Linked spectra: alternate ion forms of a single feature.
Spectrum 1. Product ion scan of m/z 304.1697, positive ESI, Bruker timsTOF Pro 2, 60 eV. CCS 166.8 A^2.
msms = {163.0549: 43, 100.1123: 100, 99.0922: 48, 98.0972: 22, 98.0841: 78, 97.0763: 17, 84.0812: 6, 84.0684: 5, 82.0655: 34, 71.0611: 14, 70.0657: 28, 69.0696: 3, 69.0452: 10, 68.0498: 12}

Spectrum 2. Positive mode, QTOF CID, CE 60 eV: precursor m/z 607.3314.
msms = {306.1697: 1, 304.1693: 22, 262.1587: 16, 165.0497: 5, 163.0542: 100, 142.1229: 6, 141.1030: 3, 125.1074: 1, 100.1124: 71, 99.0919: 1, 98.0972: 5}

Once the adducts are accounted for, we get 303.1624 from 304.1697 as [M+H]+; 303.1621 from 607.3314 as [2M+H]+.
Candidate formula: C13H25N3O3S. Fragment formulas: from the [2M+H]+ precursor, 141.1030 C7H13N2O+; 100.1124 C6H14N+; 98.0972 C6H12N+. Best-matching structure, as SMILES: CC(=O)N1CCCN(S(=O)(=O)N2CCC(C)CC2)CC1.
